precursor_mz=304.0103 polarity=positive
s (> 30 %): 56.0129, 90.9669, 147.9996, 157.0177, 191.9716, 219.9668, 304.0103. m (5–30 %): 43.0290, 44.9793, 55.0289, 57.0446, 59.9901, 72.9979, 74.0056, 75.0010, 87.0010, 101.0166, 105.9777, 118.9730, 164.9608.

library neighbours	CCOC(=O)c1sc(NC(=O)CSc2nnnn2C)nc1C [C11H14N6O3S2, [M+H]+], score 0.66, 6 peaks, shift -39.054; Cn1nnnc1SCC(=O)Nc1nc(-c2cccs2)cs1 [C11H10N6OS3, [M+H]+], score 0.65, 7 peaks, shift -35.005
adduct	[M+H]+
formula	C7H9N7OS3
fragments	219.9668 C5H6N3OS3+, 191.9716 C4H6N3S3+, 157.0177 C4H5N4OS+, 147.9996 C3H6N3S2+, 56.0129 C2H2NO+
smiles	CSc1nnc(NC(=O)CSc2nnnn2C)s1
name	N-[5-(methylsulfanyl)-1,3,4-thiadiazol-2-yl]-2-[(1-methyl-1H-tetrazol-5-yl)sulfanyl]acetamide
instrument	Orbitrap ID-X, MSn scans merged into one pseudo-MS2
collision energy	merged NCE 15/20/40/60
